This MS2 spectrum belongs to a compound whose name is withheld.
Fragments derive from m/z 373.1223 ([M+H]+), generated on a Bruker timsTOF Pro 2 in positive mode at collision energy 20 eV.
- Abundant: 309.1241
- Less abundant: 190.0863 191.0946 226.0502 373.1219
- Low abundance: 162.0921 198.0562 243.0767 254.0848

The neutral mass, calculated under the [M+H]+ assumption, is 373.1223 - 1.0073 = 372.1150 Da.
Formula: C19H20N2O4S, +1.7 ppm, RDBE 11 (one of 129 candidates at 10 ppm).
The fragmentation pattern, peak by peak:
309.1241 C18H17N2O3+, loss of CH4OS
243.0767 C13H11N2O3+, loss of C6H10OS
226.0502 C13H8NO3+, loss of C6H13NOS
191.0946 C11H13NO2+, loss of C8H8NO2S
190.0863 C11H12NO2+, loss of C8H9NO2S
162.0921 C10H12NO+, loss of C9H9NO3S
Q: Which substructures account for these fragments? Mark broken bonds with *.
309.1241 *C1(CNC(=O)c2ccc(COc3ccccc3C#N)o2)CCC1
243.0767 *NC(=O)c1ccc(COc2ccccc2C#N)o1
226.0502 *C(=O)c1ccc(COc2ccccc2C#N)o1
191.0946 *Cc1ccc(C(=O)NCC2(*)CCC2)o1
Structure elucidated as CS(=O)C1(CNC(=O)c2ccc(COc3ccccc3C#N)o2)CCC1; its formula is C19H20N2O4S.
